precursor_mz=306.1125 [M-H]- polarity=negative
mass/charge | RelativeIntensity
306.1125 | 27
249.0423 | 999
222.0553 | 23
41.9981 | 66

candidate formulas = C17H19F2NS (-2.8 ppm), C19H17NO3 (-3.5 ppm), C11H19ClFN5O2 (-4.4 ppm); 20 CHNOPSFCl formulas within 5 ppm
formula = C19H17NO3
precursor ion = C19H16NO3-
fragments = 249.0423 C15H7NO3-, 41.9981 CNO-
diagnostic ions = 41.9981 = cyanate
smiles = O=C(Nc1ccc2c(c1)C(=O)C(=O)c1ccccc1-2)C(C)(C)C
instrument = Orbitrap ID-X
collision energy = 45% (normalized)
